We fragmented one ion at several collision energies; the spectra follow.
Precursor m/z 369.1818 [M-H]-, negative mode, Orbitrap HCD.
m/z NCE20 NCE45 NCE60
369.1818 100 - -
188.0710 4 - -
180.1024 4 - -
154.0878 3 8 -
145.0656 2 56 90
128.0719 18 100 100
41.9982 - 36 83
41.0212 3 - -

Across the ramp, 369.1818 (C21H25N2O4-) is the base peak at the low end and 128.0719 (C6H10NO2-) at the high end.
Determine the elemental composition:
C21H26N2O4
Compound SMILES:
c1c(C)c(C)cc2c(C(=O)NC3CC(N(CC(=O)O)CC4CC4)C3)coc12
